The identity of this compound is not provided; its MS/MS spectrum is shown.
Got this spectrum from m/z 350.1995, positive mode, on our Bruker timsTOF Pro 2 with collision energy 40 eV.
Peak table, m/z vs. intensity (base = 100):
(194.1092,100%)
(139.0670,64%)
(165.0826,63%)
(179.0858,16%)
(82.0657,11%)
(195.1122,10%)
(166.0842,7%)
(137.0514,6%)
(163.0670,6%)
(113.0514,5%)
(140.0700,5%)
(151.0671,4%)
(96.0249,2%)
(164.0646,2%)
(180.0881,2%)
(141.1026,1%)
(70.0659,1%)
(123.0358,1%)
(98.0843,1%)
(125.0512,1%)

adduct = [M+H]+
formula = C17H24FN5O2
smiles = NC(=O)C1CCCN(C(=O)CN2CCN(c3ccc(F)cn3)CC2)C1
